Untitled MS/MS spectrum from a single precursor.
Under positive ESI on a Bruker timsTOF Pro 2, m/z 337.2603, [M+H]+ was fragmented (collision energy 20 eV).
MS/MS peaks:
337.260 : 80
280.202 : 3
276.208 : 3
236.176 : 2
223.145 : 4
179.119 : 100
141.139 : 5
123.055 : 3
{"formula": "C18H32N4O2", "smiles": "CCc1c(C(=O)N2CC(C)N(CCO)C(C)C2)cnn1CC(C)C"}
